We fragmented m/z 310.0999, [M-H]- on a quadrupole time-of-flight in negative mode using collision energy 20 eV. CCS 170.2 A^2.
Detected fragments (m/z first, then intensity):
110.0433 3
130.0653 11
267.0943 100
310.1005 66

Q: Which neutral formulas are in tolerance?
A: C17H14FN3O2 (+0.6 ppm), C10H22N3O4PS (+1.0 ppm), C14H15F2N3O3 (-3.1 ppm), C11H19ClFN3O4 (+7.6 ppm); 39 CHNOPSFCl formulas within 10 ppm
Q: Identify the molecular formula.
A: C17H14FN3O2
Q: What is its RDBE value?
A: 12
Q: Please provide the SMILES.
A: c1cc(NC(=O)Cc2c[nH]c3ccccc23)cc(C(N)=O)c1F
